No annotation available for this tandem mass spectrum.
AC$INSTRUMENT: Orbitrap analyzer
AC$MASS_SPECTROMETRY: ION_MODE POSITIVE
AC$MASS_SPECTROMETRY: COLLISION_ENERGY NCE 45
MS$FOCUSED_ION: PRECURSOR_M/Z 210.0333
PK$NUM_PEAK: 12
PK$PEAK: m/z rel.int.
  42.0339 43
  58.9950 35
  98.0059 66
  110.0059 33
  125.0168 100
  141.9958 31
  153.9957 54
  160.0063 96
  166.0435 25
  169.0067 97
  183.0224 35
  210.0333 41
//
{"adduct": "[M+H]+", "neutral_mass": "209.0259", "precursor_ion": "C8H8N3O2S+", "fragments": "166.0435 C7H8N3S+", "neutral_losses": "CO2 (carbon dioxide) to 166.0435", "formula": "C8H7N3O2S", "rdbe": "7", "groups": "carboxylic acid, pyrazole, thiazole", "smiles": "Cn1cc(-c2ncc(C(=O)O)s2)cn1"}
